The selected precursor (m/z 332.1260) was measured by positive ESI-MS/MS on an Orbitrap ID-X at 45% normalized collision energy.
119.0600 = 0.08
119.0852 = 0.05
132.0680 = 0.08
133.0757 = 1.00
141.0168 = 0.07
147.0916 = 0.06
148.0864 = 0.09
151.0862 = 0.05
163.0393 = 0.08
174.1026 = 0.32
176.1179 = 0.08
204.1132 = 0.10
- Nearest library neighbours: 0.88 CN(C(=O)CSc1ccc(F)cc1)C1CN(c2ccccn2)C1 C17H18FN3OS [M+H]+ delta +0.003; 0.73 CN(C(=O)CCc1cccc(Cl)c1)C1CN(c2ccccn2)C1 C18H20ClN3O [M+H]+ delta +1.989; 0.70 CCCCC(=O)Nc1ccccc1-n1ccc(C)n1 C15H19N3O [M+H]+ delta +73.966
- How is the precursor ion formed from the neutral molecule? [M+H]+
- Write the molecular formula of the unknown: C16H18ClN5O
- Structural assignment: Cc1ccc(N2CC(N(C)C(=O)Nc3ccccc3Cl)C2)nn1
